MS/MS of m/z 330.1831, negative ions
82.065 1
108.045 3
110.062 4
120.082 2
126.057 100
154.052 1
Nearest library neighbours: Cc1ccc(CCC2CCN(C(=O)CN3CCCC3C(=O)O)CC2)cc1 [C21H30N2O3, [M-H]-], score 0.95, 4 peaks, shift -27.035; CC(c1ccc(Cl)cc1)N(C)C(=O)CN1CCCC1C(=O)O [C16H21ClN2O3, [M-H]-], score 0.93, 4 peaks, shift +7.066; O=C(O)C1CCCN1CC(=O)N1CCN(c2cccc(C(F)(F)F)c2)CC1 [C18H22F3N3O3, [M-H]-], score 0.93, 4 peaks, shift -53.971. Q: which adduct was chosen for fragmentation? [M-H]-. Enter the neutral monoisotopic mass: 331.1896. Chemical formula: C18H25N3O3. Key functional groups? carboxylic acid; amide; tertiary amine; aniline nitrogen; benzene ring; piperazine; pyrrolidine. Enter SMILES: Cc1cccc(N2CCN(C(=O)CN3CCCC3C(=O)O)CC2)c1. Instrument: Bruker timsTOF Pro 2. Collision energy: 40 eV. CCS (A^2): 188.4.
